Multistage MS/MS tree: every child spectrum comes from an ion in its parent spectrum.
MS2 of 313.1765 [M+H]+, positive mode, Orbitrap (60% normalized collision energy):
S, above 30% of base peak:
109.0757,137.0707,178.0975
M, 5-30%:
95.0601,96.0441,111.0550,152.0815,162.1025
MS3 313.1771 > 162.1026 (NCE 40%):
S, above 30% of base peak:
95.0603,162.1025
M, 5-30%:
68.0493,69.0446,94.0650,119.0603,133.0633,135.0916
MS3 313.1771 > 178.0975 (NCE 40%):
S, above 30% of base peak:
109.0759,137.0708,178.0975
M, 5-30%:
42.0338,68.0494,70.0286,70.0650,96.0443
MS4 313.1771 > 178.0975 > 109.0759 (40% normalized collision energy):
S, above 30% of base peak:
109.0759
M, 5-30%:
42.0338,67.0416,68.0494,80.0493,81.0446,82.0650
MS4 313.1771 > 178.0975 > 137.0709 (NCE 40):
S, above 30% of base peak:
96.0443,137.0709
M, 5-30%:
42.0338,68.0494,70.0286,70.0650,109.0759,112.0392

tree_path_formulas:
C16H21N6O+ -(C7H9N3O)-> C9H12N3+
C16H21N6O+ -(C7H9N3)-> C9H12N3O+ -(C2H3N)-> C7H9N2O+
formula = C16H20N6O
smiles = COc1cc(N2CCN(c3ccnc(C4CC4)n3)CC2)ncn1
name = 2-Cyclopropyl-4-[4-(6-methoxypyrimidin-4-yl)piperazin-1-yl]pyrimidine
